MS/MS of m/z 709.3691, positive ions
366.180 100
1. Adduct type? [2M+Na]+
2. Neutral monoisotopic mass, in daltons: 343.1896
3. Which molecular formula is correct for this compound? C19H25N3O3
4. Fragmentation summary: 366.180 C19H25N3NaO3+
5. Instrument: Bruker timsTOF Pro 2
6. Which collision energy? 20 eV
7. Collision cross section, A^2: 272.2
